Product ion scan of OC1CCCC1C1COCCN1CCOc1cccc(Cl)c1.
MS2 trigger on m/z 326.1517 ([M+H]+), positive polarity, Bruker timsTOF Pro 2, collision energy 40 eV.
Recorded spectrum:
+++ [above 30% of base peak] at m/z 240.079 [C12H15ClNO2+], 198.069 [C10H13ClNO+], 112.077 [C6H10NO+].
++ [5-30%] at m/z 155.027 [C8H8ClO+], 91.055 [C7H7+], 308.143 [C17H23ClNO2+], 85.053 [C4H7NO+], 226.063 [C11H13ClNO2+], 93.071 [C7H9+], 153.115 [C9H15NO+].
+ [below 5%] at m/z 127.032 [C7H8Cl+], 120.058, 98.061 [C5H8NO+], 77.040 [C6H5+], 86.061 [C4H8NO+], 326.153 [C17H25ClNO3+].
